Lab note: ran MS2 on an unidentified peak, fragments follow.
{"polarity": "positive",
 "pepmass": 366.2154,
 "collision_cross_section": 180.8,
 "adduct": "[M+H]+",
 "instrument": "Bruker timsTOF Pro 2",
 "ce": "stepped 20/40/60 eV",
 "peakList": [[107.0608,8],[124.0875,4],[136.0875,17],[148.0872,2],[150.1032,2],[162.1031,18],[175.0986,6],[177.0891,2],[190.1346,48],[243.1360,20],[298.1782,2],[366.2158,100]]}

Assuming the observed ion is [M+H]+, M is 366.2154 - 1.0073 = 365.2081 Da.
With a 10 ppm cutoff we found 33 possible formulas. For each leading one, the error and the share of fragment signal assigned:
C20H26F3N3 +0.7 ppm, 95%
C18H23N9 +1.3 ppm, 100%
C15H24FN9O -1.8 ppm, 99%
C15H27N9S -7.9 ppm, 99%
The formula C18H23N9 best accounts for the observed fragments, at +1.3 ppm and RDBE 12.
Product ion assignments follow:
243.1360 C12H15N6+, loss of C6H9N3
190.1346 C11H16N3+, loss of C7H8N6
162.1031 C9H12N3+, loss of C9H12N6
136.0875 C7H10N3+, loss of C11H14N6
107.0608 C6H7N2+, loss of C12H17N7
Structural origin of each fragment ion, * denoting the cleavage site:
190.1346 *C1CCCN(c2cc(C)nc(C)n2)C1
107.0608 *c1cc(C)nc(C)n1
Answer: C18H23N9, Cc1cc(N2CCCC(Nc3cc(-n4cccn4)nc(N)n3)C2)nc(C)n1
